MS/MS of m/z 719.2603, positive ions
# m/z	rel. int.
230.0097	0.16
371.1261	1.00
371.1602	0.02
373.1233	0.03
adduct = [2M+Na]+
formula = C17H21ClN4O2
precursor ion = C34H42Cl2N8NaO4+
instrument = Bruker timsTOF Pro 2
collision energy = 60 eV
ccs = 263.0
